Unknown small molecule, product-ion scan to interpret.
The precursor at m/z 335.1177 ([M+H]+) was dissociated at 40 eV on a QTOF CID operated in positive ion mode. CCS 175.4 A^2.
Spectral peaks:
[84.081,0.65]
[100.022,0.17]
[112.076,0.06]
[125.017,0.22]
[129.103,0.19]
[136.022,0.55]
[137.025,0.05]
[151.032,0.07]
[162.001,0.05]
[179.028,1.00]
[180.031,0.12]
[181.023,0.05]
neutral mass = 334.1100
fragments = 179.028 C8H7N2OS+; 151.032 C7H7N2S+; 129.103 C6H13N2O+; 125.017 C5H5N2S+; 84.081 C5H10N+
formula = C15H18N4O3S
rdbe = 9
groups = amide; lactam; thiophene
smiles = O=C(CCc1nc(-c2ccsc2)no1)NC1CCCCNC1=O
